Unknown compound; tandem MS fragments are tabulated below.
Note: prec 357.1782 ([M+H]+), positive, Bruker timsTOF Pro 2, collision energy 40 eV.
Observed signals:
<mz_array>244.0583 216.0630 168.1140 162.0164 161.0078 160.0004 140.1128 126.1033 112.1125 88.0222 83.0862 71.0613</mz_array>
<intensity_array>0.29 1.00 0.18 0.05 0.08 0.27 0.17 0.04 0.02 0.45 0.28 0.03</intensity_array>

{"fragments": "244.0583 C9H14N3OS2+, 216.0630 C8H14N3S2+, 162.0164 C4H8N3S2+, 160.0004 C4H6N3S2+, 83.0862 C6H11+", "formula": "C16H28N4OS2", "groups": "amide; aniline nitrogen; thioether", "smiles": "CC(C)C(Sc1nnc(N(C)C)s1)C(=O)N(C)C1CCCCC1"}
